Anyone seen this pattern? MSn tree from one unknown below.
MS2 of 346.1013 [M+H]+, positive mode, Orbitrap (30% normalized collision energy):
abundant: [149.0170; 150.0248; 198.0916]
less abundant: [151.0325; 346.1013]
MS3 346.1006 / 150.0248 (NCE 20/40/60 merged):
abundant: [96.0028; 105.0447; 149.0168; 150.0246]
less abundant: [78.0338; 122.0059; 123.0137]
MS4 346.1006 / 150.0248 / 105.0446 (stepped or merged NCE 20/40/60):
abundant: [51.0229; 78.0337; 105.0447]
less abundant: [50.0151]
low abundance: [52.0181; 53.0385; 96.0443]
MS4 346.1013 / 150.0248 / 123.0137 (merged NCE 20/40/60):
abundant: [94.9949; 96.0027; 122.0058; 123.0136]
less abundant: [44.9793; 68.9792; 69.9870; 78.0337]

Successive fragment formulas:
C20H16N3OS+, minus C13H10NO gives C7H6N2S+, minus CHS gives C6H5N2+
C20H16N3OS+, minus C13H10NO gives C7H6N2S+, minus CHN gives C6H5NS+
Write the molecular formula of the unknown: C20H15N3OS. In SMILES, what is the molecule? C(=NNc1nc2ccccc2s1)c1cccc(Oc2ccccc2)c1.
